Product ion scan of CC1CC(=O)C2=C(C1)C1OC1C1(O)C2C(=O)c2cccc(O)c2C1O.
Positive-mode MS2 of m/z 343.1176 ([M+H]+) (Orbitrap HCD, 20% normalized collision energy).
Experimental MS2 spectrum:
69.0334 3 C4H5O+
149.0234 100 C8H5O3+
175.0391 3 C10H7O3+
177.0912 50 C11H13O2+
251.1066 4 C17H15O2+
269.1173 8 C17H17O3+
279.1017 26 C18H15O3+
283.0966 31 C17H15O4+
297.1123 20 C18H17O4+
307.0966 27 C19H15O4+
325.1071 23 C19H17O5+
